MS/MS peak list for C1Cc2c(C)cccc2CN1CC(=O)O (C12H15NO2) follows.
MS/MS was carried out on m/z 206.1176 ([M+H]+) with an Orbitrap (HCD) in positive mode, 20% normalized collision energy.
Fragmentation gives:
88.0392(7) C3H6NO2+ | 119.0855(10) C9H11+ | 131.0855(2) C10H11+ | 133.1011(2) C10H13+ | 160.1120(38) C11H14N+ | 206.1175(100) C12H16NO2+
